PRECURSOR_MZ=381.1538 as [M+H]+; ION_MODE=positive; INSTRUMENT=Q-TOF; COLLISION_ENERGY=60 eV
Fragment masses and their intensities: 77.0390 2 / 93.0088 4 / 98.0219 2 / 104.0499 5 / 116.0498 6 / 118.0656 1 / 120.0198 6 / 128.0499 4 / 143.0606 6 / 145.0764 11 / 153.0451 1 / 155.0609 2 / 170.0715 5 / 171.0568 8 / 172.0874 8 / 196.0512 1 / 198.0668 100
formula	C18H19F3N4O2
smiles	O=C(Nc1cnc(-c2ccccc2)nc1)NC(CC1CCCO1)C(F)(F)F
